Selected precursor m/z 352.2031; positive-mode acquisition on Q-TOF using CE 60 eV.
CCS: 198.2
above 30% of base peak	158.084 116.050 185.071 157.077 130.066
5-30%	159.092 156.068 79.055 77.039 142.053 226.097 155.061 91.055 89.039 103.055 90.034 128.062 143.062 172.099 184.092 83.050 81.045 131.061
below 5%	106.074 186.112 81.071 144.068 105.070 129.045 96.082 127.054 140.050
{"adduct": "[M+H]+", "neutral_mass": "351.1947", "precursor_ion": "C21H26N3O2+", "fragments": "185.071 C11H9N2O+, 158.084 C10H10N2+, 116.050 C8H6N+", "diagnostic_ions": "77.039 = phenyl", "formula": "C21H25N3O2", "rdbe": "11", "groups": "amide; benzene ring; pyrazole", "smiles": "Cc1ccn(-c2ccc(C(=O)NC3C4CCOC4C34CCCC4)cc2)n1"}
